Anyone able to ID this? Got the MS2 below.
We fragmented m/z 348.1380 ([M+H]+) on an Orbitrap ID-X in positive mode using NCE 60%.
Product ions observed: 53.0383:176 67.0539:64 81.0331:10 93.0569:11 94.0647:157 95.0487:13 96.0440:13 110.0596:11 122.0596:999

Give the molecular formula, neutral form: C17H21N3O3S. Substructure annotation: methoxy, tertiary amine, sulfonamide, benzene ring, pyridine, pyrrolidine. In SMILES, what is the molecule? COc1ccc(CN2CCC(NS(=O)(=O)c3ccccc3)C2)cn1. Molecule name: N-{1-[(6-METHOXYPYRIDIN-3-YL)METHYL]PYRROLIDIN-3-YL}BENZENESULFONAMIDE.
